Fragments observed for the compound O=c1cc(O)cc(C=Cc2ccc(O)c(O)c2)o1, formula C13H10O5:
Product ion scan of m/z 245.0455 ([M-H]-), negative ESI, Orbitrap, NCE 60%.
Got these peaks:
183.046[21]
161.024[24]
159.045[999]
158.037[274]
141.035[230]
135.045[309]
134.037[60]
133.029[54]
131.050[478]
130.042[636]
115.055[101]
113.039[138]
109.029[21]
65.003[82]
41.003[51]
